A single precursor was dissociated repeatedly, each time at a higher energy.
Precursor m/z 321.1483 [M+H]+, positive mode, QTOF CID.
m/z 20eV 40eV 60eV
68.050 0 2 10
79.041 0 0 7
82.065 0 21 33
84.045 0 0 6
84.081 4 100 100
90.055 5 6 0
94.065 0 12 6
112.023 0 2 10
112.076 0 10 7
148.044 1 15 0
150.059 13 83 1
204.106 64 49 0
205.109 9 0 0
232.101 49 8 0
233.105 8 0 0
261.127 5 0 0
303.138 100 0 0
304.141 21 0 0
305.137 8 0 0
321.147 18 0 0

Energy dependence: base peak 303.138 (C13H23N2O4S+) at low CE -> 84.081 (C5H10N+) at high CE.
1. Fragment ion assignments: 303.138 C13H23N2O4S+, 232.101 C10H18NO3S+, 204.106 C9H18NO2S+, 150.059 C5H12NO2S+, 148.044 C5H10NO2S+, 94.065 C6H8N+, 84.081 C5H10N+, 82.065 C5H8N+
2. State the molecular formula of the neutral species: C13H24N2O5S
3. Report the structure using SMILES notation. CCCCS(=O)(=O)N1CCC(C(=O)NCCC(=O)O)CC1
